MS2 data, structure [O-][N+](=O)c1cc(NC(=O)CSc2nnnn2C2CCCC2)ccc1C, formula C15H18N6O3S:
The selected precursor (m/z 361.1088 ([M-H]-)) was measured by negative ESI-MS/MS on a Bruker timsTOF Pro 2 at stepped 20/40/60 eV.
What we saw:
(109.078,100);(160.041,12);(169.056,52);(176.017,2);(178.039,4);(190.039,11);(195.023,6);(208.007,18);(223.017,8);(287.128,27);(318.092,5);(361.109,56)
Ion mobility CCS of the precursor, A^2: 182.6
